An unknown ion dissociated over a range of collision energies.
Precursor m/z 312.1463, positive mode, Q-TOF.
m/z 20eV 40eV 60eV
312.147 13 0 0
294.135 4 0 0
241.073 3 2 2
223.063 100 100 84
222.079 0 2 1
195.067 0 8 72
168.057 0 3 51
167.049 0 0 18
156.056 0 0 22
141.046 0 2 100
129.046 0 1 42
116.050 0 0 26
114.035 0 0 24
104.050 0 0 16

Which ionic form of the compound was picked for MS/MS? [M+H]+. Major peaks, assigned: 223.063 C12H7N4O+; 195.067 C11H7N4+. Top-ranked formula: C16H17N5O2. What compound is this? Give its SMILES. c1cc(-c2cccnc2)n2ncc(C(=O)NC(C)CCO)c2n1.
